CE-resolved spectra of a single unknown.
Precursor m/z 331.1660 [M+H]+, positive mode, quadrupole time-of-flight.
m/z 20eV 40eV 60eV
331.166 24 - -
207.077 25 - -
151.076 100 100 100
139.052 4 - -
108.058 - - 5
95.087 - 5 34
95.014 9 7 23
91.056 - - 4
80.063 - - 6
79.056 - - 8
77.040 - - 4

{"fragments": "207.077 C10H11N2O3+, 151.076 C9H11O2+, 95.087 C7H11+, 95.014 C5H3O2+", "formula": "C18H22N2O4", "smiles": "CCc1cc(C(=O)N2CCN(C(=O)c3ccco3)CC2)oc1CC"}
